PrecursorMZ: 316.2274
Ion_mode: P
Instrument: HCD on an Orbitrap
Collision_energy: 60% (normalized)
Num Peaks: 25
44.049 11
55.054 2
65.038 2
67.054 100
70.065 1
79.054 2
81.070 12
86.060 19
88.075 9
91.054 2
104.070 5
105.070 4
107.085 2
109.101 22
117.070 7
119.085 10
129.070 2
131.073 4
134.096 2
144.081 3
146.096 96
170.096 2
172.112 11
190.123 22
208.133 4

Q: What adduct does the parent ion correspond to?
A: [M+H]+
Q: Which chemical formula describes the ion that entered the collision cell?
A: C20H30NO2+
Q: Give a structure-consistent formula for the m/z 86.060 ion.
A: C4H8NO+
Q: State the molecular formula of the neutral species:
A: C20H29NO2
Q: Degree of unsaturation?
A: 7
Q: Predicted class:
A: Organoheterocyclic compounds / Tetrahydroisoquinolines
Q: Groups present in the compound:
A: alcohol; tertiary amine; benzene ring
Q: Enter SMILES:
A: OC(COCC1CC2CCC1C2)CN1CCc2ccccc2C1
